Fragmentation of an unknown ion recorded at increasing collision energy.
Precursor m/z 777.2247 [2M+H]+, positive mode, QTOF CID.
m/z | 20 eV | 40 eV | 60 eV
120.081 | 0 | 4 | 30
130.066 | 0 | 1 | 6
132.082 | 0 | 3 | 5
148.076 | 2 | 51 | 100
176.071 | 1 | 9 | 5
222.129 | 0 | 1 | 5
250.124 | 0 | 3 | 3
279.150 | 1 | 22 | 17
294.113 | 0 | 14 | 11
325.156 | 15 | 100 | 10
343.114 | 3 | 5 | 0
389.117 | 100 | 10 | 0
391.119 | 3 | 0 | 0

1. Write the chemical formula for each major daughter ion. 148.076 C9H10NO+; 120.081 C8H10N+
2. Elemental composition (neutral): C19H20N2O5S
3. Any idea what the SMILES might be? CNC(=O)c1ccc(CS(=O)(=O)N2CCc3ccccc3C2C(=O)O)cc1
